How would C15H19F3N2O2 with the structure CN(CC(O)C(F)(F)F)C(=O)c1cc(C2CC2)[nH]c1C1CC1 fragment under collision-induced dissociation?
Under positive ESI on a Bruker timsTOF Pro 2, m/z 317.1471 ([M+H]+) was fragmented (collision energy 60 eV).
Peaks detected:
**+++ > 30 %** 77.038 80.050 91.054 93.015 105.058 106.065 117.058 118.065 130.066 131.072 144.080
**++ 5–30 %** 90.035 104.050 113.021 128.061 132.081
Ion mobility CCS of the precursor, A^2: 171.3
